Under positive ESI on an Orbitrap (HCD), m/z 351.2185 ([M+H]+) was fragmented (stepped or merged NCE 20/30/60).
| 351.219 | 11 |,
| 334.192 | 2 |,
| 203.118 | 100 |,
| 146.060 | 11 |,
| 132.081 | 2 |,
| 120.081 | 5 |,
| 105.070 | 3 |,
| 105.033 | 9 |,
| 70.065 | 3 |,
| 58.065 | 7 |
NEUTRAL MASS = 350.2107
CANDIDATE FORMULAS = C18H35FOS2 (-0.3 ppm), C13H28ClFN8 (+0.8 ppm), C21H26N4O (+1.6 ppm), C15H28F2N4O3 (-4.9 ppm); 14 CHNOPSFCl formulas within 5 ppm
FORMULA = C21H26N4O
SMILES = CN1CCN(c2ccc(C(=O)Nc3ccc(C4CC4N)cc3)cc2)CC1
